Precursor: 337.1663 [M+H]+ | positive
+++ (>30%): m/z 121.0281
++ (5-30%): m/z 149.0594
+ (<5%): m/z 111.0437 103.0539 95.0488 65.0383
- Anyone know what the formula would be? C19H20N4O2
- Peak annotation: 149.0594 C9H9O2+, 121.0281 C7H5O2+
- Translate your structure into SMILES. CCOc1ccc(C(=O)NC(Cn2nccn2)c2ccccc2)cc1
- Instrument: Orbitrap ID-X
- CE: NCE 60%
